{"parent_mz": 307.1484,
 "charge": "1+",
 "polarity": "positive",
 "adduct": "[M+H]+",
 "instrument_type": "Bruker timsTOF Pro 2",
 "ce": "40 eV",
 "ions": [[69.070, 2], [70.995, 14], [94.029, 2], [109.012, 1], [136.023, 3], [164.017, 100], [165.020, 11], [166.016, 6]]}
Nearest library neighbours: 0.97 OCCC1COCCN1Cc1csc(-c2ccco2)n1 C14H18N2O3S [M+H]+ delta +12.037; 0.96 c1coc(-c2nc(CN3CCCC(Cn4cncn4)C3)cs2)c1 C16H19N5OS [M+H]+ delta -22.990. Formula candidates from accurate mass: C13H23FN2O3S (-0.7 ppm), C10H21F3N2O5 (+2.8 ppm), C16H22N2O2S (+3.0 ppm), C10H22ClF3N4O (-7.5 ppm), C17H23O3P (+8.6 ppm); 33 CHNOPSFCl formulas within 10 ppm. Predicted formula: C16H22N2O2S. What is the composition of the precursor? C16H23N2O2S+. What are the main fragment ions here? 164.017 C8H6NOS+, 136.023 C7H6NS+. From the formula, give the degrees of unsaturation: 7. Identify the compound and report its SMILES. COCCN(Cc1csc(-c2ccco2)n1)C(C)C1CC1.
